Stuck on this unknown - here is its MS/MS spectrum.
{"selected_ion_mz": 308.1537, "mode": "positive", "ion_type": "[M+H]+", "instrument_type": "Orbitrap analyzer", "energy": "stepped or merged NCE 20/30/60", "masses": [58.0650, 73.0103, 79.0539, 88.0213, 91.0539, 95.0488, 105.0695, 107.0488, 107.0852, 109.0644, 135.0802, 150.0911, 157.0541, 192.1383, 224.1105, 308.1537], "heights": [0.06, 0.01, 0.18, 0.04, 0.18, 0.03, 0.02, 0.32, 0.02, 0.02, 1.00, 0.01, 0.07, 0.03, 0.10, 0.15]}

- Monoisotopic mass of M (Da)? 307.1467
- State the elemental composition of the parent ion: C14H22N5OS+
- Fragment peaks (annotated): 224.1105 C12H18NOS+; 157.0541 C5H9N4S+; 135.0802 C9H11O+; 107.0488 C7H7O+; 91.0539 C7H7+; 88.0213 C3H6NS+; 79.0539 C6H7+; 58.0650 C3H8N+
- Peak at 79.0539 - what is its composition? C6H7+
- How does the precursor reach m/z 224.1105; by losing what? C2H4N4
- Diagnostic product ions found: 91.0539 = benzyl/tropylium
- So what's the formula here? C14H21N5OS
- Rings/DBs: 7
- Annotated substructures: secondary amine; thioether; benzene ring
- Any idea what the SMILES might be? n1nnn(C)c1SCCCNCc1cccc(OCC)c1
